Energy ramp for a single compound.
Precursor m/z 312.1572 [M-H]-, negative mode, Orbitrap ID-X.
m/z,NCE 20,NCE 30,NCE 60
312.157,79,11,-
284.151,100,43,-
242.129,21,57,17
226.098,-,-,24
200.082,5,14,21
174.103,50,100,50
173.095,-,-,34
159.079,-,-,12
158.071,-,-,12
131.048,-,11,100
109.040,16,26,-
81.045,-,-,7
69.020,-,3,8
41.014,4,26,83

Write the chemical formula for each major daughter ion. 242.129 C14H16N3O-, 226.098 C13H12N3O-, 200.082 C11H10N3O-, 174.103 C10H12N3-, 173.095 C10H11N3-, 159.079 C9H9N3-, 158.071 C9H8N3-, 131.048 C7H5N3-. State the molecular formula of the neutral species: C15H19N7O. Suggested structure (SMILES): CC(C)c1nc2ccc(NC(=O)CCCn3cnnn3)cc2[nH]1.
